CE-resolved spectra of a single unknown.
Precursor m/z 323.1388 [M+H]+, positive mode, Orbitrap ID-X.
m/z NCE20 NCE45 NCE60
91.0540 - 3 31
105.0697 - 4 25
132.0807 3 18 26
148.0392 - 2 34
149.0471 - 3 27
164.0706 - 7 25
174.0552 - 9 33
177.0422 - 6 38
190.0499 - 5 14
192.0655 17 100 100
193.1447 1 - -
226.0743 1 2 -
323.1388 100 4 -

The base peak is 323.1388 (C19H19N2O3+) when the collision energy is low and 192.0655 (C10H10NO3+) when it is high.
List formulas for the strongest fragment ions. 192.0655 C10H10NO3+; 190.0499 C10H8NO3+; 177.0422 C9H7NO3+; 174.0552 C10H8NO2+; 164.0706 C9H10NO2+; 149.0471 C8H7NO2+; 148.0392 C8H6NO2+; 132.0807 C9H10N+
Deduce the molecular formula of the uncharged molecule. C19H18N2O3
Molecular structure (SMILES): COc1ccc2c(c1OC)C(=O)N1N=C(c3ccc(C)cc3)CC21
